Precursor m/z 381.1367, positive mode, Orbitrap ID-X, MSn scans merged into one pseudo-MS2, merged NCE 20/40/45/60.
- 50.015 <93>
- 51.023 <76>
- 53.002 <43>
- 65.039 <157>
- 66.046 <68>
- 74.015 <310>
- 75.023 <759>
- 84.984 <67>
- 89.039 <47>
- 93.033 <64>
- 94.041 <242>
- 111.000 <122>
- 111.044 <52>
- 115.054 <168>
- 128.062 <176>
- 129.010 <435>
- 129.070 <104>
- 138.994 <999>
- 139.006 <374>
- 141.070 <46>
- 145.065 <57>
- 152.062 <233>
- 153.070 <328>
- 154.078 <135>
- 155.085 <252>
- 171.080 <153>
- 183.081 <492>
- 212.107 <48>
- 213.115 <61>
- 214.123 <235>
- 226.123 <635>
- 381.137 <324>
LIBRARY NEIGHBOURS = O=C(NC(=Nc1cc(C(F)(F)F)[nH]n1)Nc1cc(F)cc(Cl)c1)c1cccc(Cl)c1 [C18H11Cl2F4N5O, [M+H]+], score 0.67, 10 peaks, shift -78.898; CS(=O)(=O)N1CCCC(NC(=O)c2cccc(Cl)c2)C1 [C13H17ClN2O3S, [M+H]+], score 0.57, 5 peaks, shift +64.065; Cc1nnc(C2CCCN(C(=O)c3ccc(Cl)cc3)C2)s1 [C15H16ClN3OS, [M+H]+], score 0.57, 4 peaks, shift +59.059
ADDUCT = [M+H]+
FORMULA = C22H21ClN2O2
FRAGMENTS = 226.123 C15H16NO+, 138.994 C7H4ClO+, 75.023 C6H3+
SMILES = O=C(c1ccc(Cl)cc1)N1CCC(=Cc2ccc(C3=NCCO3)cc2)CC1
